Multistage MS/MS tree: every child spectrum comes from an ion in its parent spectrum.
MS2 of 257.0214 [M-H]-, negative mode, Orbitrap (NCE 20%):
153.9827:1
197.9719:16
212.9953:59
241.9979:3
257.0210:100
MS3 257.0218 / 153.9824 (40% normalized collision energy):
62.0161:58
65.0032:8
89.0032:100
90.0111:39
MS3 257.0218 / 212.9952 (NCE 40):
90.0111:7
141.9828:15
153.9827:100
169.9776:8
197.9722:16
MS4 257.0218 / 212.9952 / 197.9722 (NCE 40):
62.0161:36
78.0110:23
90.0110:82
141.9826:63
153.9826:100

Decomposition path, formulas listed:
C11H10ClO5-, minus C4H7O3 gives C7H3ClO2-
C11H10ClO5-, minus C2H4O gives C9H6ClO4-, minus CH3 gives C8H3ClO4-
formula: C11H11ClO5
class: Benzopyrans / 2-benzopyrans
name: 4-hydroxy-6-methoxy-7-chloromellein
smiles: COc1cc2c(c(O)c1Cl)C(=O)OC(C)C2O
